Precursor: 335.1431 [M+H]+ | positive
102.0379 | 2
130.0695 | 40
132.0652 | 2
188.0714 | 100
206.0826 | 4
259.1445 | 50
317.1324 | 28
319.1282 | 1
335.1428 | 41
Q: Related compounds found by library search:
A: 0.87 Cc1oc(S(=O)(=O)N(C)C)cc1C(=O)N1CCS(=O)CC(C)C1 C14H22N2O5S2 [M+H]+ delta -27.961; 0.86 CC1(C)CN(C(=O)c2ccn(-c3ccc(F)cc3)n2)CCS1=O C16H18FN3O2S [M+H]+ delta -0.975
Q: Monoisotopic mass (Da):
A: 334.1351
Q: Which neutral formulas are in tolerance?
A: C17H22N2O3S (+2.1 ppm), C19H20F2O3 (-6.7 ppm), C14H18N6O4 (-9.4 ppm), C15H21F3N2OS (+9.4 ppm); 63 CHNOPSFCl formulas within 10 ppm
Q: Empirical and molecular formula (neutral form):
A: C17H22N2O3S
Q: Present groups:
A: amide; lactam; benzene ring
Q: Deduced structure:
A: CC1(C)CN(C(=O)c2cccc(N3CCCC3=O)c2)CCS1=O
Q: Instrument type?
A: Bruker timsTOF Pro 2
Q: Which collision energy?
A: 20 eV
Q: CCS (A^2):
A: 175.6
